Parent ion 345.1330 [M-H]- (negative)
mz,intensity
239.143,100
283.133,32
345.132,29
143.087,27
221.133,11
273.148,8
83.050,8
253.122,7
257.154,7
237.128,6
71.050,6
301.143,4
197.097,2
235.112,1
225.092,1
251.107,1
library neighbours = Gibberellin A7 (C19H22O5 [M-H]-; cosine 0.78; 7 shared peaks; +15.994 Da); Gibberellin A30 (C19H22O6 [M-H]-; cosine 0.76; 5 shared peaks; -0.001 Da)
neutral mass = 346.1416
formula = C19H22O6
class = Prenol lipids / Terpene lactones
smiles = C=C1CC23CC1(O)CCC2C1=CC2OC(=O)C(C)(C2O)C1C3C(=O)O
name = Gibberellic Acid 3-Isolactone
instrument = Orbitrap ID-X
collision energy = 20% (normalized)
